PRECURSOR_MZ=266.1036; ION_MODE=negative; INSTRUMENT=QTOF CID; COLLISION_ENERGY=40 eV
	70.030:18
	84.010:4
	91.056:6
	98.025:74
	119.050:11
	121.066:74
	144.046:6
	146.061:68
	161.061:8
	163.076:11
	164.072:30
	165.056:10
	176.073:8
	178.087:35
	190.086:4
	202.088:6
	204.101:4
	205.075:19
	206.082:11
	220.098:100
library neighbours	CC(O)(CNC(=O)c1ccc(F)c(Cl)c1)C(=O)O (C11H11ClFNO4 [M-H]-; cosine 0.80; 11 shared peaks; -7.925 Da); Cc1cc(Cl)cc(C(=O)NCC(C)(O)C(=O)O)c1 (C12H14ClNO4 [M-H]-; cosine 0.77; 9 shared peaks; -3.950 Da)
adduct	[M-H]-
formula	C13H17NO5
groups	carboxylic acid; amide; alcohol; methoxy; benzene ring
smiles	COCc1ccc(C(=O)NCC(C)(O)C(=O)O)cc1
